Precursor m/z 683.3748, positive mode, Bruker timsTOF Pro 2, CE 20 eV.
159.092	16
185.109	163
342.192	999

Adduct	[2M+H]+
Formula	C18H23N5O2
Precursor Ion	C36H47N10O4+
Rdbe	10
Smiles	CC(NC(=O)N1CCNC(=O)CC1)c1cnn(Cc2ccccc2)c1
